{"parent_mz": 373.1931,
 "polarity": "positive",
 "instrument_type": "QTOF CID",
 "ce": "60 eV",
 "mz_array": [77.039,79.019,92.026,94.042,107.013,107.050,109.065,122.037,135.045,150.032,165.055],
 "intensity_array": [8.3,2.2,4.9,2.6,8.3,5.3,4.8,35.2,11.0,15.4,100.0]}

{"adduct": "[M+H]+", "precursor_ion": "C21H26FN2O3+", "formula": "C21H25FN2O3", "groups": "amide; methoxy; secondary amine; benzene ring; piperidine; aryl fluoride", "smiles": "COc1ccc(C(=O)N2CCC(NCc3ccccc3F)CC2)c(OC)c1"}
